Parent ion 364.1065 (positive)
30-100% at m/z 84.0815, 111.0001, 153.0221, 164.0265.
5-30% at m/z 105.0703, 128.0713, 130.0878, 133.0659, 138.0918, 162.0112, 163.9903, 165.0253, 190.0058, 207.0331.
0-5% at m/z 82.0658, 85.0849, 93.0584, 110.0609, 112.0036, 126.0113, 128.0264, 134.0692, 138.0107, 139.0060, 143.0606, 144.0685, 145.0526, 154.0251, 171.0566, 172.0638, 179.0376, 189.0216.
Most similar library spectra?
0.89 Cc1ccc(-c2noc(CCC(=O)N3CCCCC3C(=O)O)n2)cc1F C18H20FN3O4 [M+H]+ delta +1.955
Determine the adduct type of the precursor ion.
[M+H]+
Formula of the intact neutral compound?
C17H18ClN3O4
Q: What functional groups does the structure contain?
carboxylic acid, amide, benzene ring, piperidine, aryl chloride
Structure, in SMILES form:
C1CCCC(C(=O)O)N1C(=O)CCc1nc(-c2ccc(Cl)cc2)no1
Title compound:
(2R)-1-{3-[3-(4-chlorophenyl)-1,2,4-oxadiazol-5-yl]propanoyl}piperidine-2-carboxylic acid
Which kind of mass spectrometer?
Bruker timsTOF Pro 2
Collision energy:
60 eV
Collision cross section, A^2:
185.4
